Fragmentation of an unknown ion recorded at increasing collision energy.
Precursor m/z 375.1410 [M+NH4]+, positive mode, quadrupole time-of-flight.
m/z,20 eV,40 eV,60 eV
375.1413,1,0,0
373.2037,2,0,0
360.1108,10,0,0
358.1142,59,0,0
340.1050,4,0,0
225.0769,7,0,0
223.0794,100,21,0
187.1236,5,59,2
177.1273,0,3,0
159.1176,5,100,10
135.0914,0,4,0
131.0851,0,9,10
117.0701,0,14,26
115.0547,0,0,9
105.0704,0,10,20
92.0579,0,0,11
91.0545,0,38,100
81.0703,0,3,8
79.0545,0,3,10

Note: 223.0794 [C12H15O2S+] is the top peak at low CE, replaced by 91.0545 [C7H7+] once the energy is high.
Write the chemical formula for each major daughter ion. 358.1142 C16H24NO4S2+, 223.0794 C12H15O2S+, 159.1176 C12H15+, 131.0851 C10H11+, 117.0701 C9H9+, 105.0704 C8H9+, 91.0545 C7H7+, 79.0545 C6H7+
What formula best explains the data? C16H23NO4S2
What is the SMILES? C1CC(NS(=O)(=O)c2ccc(C3CCCCC3)cc2)CS1(=O)=O
